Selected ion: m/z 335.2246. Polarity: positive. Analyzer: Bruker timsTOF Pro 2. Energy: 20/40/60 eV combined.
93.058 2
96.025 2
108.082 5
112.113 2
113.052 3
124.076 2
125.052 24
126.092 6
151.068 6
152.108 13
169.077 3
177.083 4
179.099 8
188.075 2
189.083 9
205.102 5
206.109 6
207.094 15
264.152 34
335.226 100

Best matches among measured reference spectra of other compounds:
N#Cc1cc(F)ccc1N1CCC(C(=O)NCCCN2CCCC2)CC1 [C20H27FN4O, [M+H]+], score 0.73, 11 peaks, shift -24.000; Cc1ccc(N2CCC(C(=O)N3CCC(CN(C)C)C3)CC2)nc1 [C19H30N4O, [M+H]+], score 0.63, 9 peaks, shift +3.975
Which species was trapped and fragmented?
[M+H]+
Formula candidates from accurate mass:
C18H27FN4O (+1.3 ppm), C17H32ClFN2O (-4.2 ppm), C10H26N10O3 (-4.8 ppm), C15H31FN4OS (-8.8 ppm); 19 CHNOPSFCl formulas within 10 ppm
Elemental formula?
C18H27FN4O
Groups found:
amide; tertiary amine; pyridine; piperidine; pyrrolidine; aryl fluoride
Proposed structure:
C1CCN(CCCNC(=O)C2CCN(c3ncccc3F)CC2)C1
Structure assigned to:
1-(3-fluoropyridin-2-yl)-N-[3-(pyrrolidin-1-yl)propyl]piperidine-4-carboxamide
